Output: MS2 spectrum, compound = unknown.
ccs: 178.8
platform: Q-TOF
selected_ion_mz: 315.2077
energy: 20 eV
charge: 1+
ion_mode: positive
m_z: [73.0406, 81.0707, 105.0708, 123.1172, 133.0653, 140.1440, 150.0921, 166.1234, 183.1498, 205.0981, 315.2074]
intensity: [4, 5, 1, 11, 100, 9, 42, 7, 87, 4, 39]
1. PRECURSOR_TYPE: [M+H]+
2. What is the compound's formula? C19H26N2O2
3. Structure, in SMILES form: O=C(NCCC1=CCCCCC1)NC1c2ccccc2CC1O
4. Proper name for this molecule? 1-[2-(cyclohept-1-en-1-yl)ethyl]-3-[(1R,2S)-2-hydroxy-2,3-dihydro-1H-inden-1-yl]urea
